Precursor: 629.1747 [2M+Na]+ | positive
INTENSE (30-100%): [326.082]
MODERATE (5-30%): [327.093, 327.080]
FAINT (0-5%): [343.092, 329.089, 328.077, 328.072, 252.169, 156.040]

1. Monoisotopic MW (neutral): 303.0929
2. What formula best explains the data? C16H17NO3S
3. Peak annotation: 326.082 C16H17NNaO3S+
4. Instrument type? Bruker timsTOF Pro 2
5. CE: 40 eV
6. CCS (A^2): 245.6
